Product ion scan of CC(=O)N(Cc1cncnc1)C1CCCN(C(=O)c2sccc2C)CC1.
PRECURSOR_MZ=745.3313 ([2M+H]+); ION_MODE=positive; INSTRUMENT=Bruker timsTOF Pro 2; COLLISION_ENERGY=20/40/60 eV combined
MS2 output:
# m/z;Rel. Int. [%];annotation
125.0060;40.2;C6H5OS+
220.0800;2.7;C12H14NOS+
222.0949;6.8;C12H16NOS+
231.1600;5.1;C13H19N4+
275.1505;10.3;C14H19N4O2+
331.1585;5.7;C17H23N4OS+
373.1693;100.0;C19H25N4O2S+
Ion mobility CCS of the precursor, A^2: 264.9
